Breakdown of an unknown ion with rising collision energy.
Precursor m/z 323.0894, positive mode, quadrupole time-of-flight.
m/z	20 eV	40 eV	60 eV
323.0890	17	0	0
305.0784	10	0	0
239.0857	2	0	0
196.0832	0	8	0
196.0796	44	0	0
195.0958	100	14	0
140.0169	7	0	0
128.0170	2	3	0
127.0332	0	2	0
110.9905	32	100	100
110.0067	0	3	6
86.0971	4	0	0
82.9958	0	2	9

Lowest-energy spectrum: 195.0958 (C10H15N2S+) on top. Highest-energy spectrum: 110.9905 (C5H3OS+) on top.
ADDUCT: [M+H]+
FRAGMENTS: 305.0784 C15H17N2OS2+, 196.0796 C10H14NOS+, 195.0958 C10H15N2S+, 110.9905 C5H3OS+
FORMULA: C15H18N2O2S2
SMILES: CC(C)C(CNC(=O)c1cccs1)NC(=O)c1cccs1
